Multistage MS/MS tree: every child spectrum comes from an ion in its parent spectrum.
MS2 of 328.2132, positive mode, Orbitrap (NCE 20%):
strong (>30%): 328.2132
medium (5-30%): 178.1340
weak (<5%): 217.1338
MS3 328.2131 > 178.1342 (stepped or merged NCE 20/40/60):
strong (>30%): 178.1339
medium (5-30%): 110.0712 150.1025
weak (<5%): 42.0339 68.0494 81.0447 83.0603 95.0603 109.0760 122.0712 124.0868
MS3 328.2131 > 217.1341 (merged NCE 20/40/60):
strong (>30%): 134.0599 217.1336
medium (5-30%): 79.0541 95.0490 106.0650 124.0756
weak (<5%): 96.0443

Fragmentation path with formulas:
C18H26N5O+ -(C8H10N2O)-> C10H16N3+
C18H26N5O+ -(C5H9N3)-> C13H17N2O+
adduct	[M+H]+
formula	C18H25N5O
smiles	CCc1cncc(C(=O)NC2CCCN(c3cc(C)nn3C)C2)c1
